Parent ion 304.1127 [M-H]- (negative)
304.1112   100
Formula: C15H19N3O2S
Smiles: CNS(=O)(=O)c1cccnc1Nc1cccc(C(C)C)c1
Instrument: Orbitrap ID-X
Collision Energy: 20% (normalized)
